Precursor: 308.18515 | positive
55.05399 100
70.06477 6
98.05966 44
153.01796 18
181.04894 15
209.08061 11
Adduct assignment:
[M+H]+
Which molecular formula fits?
C17H25NO4
Main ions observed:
209.08061 C11H13O4+; 98.05966 C5H8NO+; 70.06477 C4H8N+; 55.05399 C4H7+
The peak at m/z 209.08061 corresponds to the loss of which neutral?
C6H13N
Assigned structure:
CCOc1cc(C(=O)N2CCCC2)cc(OCC)c1OCC
Which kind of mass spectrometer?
Orbitrap ID-X
Collision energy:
NCE 60
